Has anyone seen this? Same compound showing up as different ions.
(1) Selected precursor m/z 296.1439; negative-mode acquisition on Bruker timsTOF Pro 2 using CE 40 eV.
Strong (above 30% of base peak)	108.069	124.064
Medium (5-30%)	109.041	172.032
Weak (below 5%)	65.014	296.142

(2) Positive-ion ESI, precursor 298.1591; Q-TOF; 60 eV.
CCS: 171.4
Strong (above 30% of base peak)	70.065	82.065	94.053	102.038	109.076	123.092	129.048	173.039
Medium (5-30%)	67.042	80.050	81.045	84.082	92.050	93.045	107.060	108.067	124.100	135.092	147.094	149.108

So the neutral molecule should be 297.1512 from 296.1439 as [M-H]-, 297.1518 from 298.1591 as [M+H]+.
Formula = C14H23N3O2S
Fragments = from the [M+H]+ precursor, 129.048 C5H9N2S+, 109.076 C6H9N2+, 102.038 C4H8NS+, 82.065 C5H8N+, 70.065 C4H8N+
Smiles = CC(C)c1nc(S(=O)(=O)N(CC2CC2)CC2CC2)c[nH]1
